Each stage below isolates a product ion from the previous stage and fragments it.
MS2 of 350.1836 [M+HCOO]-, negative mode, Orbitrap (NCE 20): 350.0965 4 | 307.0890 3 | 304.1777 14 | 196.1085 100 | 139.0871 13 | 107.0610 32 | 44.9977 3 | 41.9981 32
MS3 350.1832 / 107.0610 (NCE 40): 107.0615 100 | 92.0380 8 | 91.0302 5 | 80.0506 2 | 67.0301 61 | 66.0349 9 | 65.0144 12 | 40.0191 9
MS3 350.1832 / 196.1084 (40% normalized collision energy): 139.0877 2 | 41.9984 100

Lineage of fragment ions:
C16H24N5O4-, minus C10H17N3O4 gives C6H7N2-
C16H24N5O4-, minus C7H10N2O2 gives C9H14N3O2-
Elemental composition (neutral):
C15H23N5O2
Assigned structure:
CNC(=O)CN1CCC(NC(=O)Nc2ccnc(C)c2)CC1
